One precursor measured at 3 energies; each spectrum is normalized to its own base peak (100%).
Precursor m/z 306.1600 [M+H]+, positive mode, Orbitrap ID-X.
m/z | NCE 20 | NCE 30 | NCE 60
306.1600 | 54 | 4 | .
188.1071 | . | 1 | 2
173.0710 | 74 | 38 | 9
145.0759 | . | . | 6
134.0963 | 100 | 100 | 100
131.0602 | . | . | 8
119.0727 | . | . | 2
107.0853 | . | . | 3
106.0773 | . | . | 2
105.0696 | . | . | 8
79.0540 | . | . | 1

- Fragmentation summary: 173.0710 C10H9N2O+; 134.0963 C9H12N+
- Molecular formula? C19H19N3O
- Name: 4-(1H-benzimidazol-2-yl)-1-(2,3-dimethylphenyl)pyrrolidin-2-one
- Report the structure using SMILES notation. Cc1cccc(N2CC(c3nc4ccccc4[nH]3)CC2=O)c1C
